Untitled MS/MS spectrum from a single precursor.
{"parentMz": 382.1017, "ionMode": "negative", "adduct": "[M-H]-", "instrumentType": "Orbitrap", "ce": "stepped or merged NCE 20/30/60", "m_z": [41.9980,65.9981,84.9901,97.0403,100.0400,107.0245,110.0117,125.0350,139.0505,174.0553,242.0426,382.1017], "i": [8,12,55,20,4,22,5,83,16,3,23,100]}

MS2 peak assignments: 125.0350 C5H5N2O2-, 107.0245 C5H3N2O-, 84.9901 CF3O-. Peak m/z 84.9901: CF3O-. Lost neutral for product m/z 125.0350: C12H10F3NO2. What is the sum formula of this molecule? C17H16F3N3O4. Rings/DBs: 10. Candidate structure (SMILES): COC(=O)c1cnn(CC(=O)NC2(c3ccc(OC(F)(F)F)cc3)CC2)c1.
